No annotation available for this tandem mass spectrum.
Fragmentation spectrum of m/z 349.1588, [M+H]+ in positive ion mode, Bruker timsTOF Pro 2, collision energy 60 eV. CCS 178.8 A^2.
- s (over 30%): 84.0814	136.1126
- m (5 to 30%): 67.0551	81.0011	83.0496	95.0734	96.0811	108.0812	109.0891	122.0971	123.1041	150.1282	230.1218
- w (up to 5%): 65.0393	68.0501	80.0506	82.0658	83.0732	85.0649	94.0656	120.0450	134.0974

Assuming [M+H]+, subtracting the adduct gives 349.1588 - 1.0073 = 348.1515 Da for the neutral.
formula_candidates=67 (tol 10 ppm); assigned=C18H24N2O3S; error=+2.2 ppm; rdbe=8
Interpreting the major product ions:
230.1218 C11H20NO2S+, loss of C7H5NO
150.1282 C10H16N+, loss of C8H9NO3S
136.1126 C9H14N+, loss of C9H11NO3S
108.0812 C7H10N+, loss of C11H15NO3S
96.0811 C6H10N+, loss of C12H15NO3S
95.0734 C6H9N+, loss of C12H16NO3S
84.0814 C5H10N+, loss of C13H15NO3S; tetrahydropyridinium (piperidine type)
81.0011 CH5O2S+, loss of C17H20N2O
67.0551 C5H7+, loss of C13H18N2O3S
Record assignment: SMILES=CS(=O)(=O)CC1(CN2CCCCC2c2nc3ccccc3o2)CC1; formula=C18H24N2O3S
